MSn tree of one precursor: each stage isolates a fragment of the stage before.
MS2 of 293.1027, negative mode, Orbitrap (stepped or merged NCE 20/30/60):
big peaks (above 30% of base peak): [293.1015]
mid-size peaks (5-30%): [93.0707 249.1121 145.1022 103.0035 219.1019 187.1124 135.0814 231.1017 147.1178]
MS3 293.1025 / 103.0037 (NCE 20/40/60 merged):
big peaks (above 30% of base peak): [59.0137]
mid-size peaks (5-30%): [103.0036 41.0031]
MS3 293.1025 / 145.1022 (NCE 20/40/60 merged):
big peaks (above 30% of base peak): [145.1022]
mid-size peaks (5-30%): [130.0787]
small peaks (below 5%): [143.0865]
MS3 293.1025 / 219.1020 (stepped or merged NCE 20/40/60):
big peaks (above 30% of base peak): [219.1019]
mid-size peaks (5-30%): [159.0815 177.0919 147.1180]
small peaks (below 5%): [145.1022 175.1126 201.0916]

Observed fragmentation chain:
C15H17O6-, minus C12H14O2 gives C3H3O4-
C15H17O6-, minus C4H4O6 gives C11H13-
C15H17O6-, minus C2H2O3 gives C13H15O3-
1. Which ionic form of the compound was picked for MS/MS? [M-H]-
2. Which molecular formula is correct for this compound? C15H18O6
3. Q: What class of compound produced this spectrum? Lipids and lipid-like molecules > Prenol lipids > Terpene lactones
4. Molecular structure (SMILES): CC1=CC23C(COC(=O)C2(O)CO)C(C(=O)O)=CC3C1C
5. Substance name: Pentalenolactone O
